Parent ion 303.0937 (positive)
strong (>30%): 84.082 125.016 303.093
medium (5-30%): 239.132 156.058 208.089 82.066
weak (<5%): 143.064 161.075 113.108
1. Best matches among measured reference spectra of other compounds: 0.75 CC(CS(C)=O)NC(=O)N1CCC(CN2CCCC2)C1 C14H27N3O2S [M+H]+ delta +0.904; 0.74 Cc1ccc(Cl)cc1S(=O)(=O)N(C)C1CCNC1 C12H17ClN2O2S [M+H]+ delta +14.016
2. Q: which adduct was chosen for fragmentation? [M+H]+
3. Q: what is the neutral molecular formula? C13H19ClN2O2S
4. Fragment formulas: 125.016 C7H6Cl+; 84.082 C5H10N+; 82.066 C5H8N+
5. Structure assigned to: 1-(2-chlorophenyl)-N-methyl-N-(piperidin-4-yl)methanesulfonamide
6. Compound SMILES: CN(C1CCNCC1)S(=O)(=O)Cc1ccccc1Cl
7. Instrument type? Bruker timsTOF Pro 2
8. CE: 20 eV
9. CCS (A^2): 163.6
